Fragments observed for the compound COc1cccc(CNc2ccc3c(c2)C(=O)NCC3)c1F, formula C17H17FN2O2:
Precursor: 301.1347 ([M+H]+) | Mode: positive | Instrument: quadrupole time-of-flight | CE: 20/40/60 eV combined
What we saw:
77.039 3
83.030 6
91.055 4
96.038 9
105.034 3
109.045 17
124.032 4
139.056 100
161.071 3
175.087 8
258.129 8
301.135 37
